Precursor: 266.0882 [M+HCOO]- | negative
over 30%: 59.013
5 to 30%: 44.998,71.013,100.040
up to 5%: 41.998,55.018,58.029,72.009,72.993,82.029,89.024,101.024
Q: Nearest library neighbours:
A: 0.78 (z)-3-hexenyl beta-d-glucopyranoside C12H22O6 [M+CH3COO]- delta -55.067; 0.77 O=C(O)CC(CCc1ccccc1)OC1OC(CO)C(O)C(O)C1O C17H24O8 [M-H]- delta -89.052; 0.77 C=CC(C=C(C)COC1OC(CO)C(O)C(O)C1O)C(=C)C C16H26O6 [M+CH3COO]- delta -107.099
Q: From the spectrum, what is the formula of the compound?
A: C8H15NO6
Q: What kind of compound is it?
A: Organooxygen compounds
Q: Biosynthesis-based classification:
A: Carbohydrates / Aminosugars and aminoglycosides / Aminosugars
Q: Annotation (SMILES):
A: OC(C(O)CO)C(O)C(C=O)NC(C)=O
Q: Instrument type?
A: Orbitrap ID-X
Q: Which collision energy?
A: NCE 60
